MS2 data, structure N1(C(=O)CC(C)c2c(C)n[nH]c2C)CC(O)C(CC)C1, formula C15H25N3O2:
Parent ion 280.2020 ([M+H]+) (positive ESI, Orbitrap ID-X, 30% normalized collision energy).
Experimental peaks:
No.,mass,Height
1,86.0965,86
2,116.1074,260
3,123.0921,1000
